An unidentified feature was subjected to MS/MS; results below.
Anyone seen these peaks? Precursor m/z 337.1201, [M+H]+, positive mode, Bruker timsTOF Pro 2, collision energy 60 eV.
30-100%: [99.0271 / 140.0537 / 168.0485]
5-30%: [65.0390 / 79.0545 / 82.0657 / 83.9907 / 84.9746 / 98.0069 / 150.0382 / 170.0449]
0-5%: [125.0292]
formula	C14H19F3N2O2S
smiles	C1N(C(=O)c2csc(CC(C)C)n2)CCCC1(O)C(F)(F)F
